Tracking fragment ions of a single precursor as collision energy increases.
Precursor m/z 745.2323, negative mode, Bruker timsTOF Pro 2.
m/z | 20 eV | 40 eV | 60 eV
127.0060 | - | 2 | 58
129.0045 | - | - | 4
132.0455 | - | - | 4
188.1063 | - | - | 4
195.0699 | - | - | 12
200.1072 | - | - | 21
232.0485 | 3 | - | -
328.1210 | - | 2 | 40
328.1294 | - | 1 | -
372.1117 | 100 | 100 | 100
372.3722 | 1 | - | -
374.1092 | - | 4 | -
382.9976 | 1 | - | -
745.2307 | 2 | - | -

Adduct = [2M-H]-
Fragments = 372.1117 C19H19ClN3O3-, 200.1072 C13H14NO-, 195.0699 C10H12ClN2-, 127.0060 C5H4ClN2-
Formula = C19H20ClN3O3
Smiles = O=C(O)c1cccc(CNC(=O)C2CCN(c3ccc(Cl)cn3)CC2)c1
